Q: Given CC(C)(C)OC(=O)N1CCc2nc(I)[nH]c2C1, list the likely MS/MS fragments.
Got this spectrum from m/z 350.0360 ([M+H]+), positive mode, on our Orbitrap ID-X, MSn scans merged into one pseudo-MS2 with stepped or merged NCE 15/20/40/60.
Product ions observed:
s (30-100%): 293.9737, 249.9837, 220.9571
m (5-30%): 350.0358, 94.0525, 232.9572
w (0-5%): 67.0416, 52.0307, 80.0494, 122.0712
